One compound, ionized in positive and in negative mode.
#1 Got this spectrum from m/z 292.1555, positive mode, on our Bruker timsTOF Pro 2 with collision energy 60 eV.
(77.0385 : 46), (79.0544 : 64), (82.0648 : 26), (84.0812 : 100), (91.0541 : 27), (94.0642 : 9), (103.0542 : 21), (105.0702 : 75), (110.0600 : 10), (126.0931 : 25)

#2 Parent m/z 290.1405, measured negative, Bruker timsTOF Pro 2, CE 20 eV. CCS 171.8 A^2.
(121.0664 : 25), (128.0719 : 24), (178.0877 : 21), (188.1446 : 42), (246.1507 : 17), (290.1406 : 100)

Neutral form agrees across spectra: 291.1482 from 292.1555 as [M+H]+; 291.1478 from 290.1405 as [M-H]-.
formula	C16H21NO4
fragments	from the [M+H]+ precursor, 105.0702 C8H9+, 91.0541 C7H7+, 84.0812 C5H10N+, 79.0544 C6H7+, 77.0385 C6H5+
smiles	Cc1ccc(OCC(=O)N2CCCC(C(=O)O)C2)cc1C
